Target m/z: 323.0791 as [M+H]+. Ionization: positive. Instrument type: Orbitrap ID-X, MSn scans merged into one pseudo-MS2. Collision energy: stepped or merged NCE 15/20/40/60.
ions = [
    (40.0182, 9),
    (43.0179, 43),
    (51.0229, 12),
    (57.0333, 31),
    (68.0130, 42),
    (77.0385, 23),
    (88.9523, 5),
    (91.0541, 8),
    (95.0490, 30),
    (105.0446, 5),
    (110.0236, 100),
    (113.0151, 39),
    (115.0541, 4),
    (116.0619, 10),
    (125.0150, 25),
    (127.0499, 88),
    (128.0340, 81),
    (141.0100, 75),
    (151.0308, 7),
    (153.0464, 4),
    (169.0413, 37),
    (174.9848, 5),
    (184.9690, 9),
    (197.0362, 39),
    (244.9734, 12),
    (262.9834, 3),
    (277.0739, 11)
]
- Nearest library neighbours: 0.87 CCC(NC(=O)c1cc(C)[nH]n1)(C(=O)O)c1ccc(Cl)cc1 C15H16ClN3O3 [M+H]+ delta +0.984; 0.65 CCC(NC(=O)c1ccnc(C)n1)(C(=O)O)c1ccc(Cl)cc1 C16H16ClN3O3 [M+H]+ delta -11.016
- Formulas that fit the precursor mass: C15H15ClN2O4 (-0.7 ppm), C12H19Cl2F3O2 (+1.3 ppm), C7H17Cl2FN6O3 (-1.5 ppm), C16H10F4N2O (-3.4 ppm), C11H16FN2O6P (-3.7 ppm); 39 CHNOPSFCl formulas within 5 ppm
- Formula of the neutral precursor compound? C15H15ClN2O4
- Fragment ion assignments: 197.0362 C10H10ClO2+, 169.0413 C9H10ClO+, 141.0100 C7H6ClO+, 128.0340 C5H6NO3+, 127.0499 C5H7N2O2+, 113.0151 C6H6Cl+, 110.0236 C5H4NO2+, 68.0130 C3H2NO+
- Fingerprint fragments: 125.0150 = chlorobenzyl; 77.0385 = phenyl
- Give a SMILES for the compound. CCC(NC(=O)c1ncoc1C)(C(=O)O)c1ccc(Cl)cc1
